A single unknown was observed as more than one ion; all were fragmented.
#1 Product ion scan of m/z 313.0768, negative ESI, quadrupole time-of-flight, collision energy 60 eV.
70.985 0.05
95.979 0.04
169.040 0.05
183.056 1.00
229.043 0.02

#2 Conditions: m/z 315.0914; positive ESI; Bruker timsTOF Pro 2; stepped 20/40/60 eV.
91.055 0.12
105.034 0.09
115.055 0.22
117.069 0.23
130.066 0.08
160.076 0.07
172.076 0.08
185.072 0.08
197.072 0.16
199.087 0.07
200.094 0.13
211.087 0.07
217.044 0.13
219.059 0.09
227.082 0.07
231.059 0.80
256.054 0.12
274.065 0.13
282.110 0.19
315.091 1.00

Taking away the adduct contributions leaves 314.0841 from 313.0768 as [M-H]-, 314.0841 from 315.0914 as [M+H]+.
Q: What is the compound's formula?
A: C15H14N4O2S
Q: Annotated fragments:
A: from the [M+H]+ precursor, 231.059 C12H11N2OS+; 219.059 C11H11N2OS+; 217.044 C11H9N2OS+; 185.072 C11H9N2O+
Q: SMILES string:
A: Cc1nnc(CSc2nc(=O)c(C)c(-c3ccccc3)[nH]2)o1
